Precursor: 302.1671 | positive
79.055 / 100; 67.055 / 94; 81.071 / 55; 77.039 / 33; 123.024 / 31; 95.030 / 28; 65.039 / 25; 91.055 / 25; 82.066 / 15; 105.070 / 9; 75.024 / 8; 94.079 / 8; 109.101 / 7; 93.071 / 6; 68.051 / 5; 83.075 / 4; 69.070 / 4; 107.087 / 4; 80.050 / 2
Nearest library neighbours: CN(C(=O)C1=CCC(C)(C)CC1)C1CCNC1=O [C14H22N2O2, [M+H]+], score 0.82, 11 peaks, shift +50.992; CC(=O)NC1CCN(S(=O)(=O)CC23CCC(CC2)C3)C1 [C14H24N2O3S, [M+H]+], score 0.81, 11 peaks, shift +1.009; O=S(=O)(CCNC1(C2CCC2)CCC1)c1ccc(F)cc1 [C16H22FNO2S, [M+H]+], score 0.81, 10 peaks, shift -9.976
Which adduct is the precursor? [M+H]+
Neutral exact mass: 301.1590
Chemical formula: C17H20FN3O
Molecular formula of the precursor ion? C17H21FN3O+
Peak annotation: 81.071 C6H9+; 79.055 C6H7+; 67.055 C5H7+
Which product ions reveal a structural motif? 77.039 = phenyl
Annotated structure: CC(NCc1noc(-c2ccccc2F)n1)C1CC1C1CC1
Instrument: Bruker timsTOF Pro 2
Which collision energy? 60 eV
Collision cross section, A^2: 174.9
